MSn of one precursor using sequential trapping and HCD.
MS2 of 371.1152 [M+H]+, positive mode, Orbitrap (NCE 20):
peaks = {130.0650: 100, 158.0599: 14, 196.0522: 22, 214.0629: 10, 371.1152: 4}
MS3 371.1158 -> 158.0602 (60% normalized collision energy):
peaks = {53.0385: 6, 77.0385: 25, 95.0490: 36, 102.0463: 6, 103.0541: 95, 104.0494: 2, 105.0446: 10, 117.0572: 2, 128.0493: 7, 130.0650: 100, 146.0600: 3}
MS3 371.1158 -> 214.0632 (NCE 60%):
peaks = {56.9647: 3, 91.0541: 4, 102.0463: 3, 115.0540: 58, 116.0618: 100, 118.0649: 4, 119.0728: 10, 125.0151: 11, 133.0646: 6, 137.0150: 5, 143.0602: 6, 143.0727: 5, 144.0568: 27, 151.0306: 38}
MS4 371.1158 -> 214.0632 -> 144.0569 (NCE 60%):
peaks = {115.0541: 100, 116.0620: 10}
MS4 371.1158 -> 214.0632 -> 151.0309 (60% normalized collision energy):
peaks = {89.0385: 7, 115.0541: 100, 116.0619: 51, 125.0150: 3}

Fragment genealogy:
C20H20ClN2O3+ -(C10H12ClNO2)-> C10H8NO+
C20H20ClN2O3+ -(C10H7NO)-> C10H13ClNO2+ -(CH5NO2)-> C9H8Cl+
Q: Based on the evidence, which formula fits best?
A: C20H19ClN2O3
Q: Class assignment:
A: Carboxylic acids and derivatives / Amino acids, peptides, and analogues
Q: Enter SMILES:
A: O=C(O)CC(CNC(=O)Cc1c[nH]c2ccccc12)c1ccc(Cl)cc1
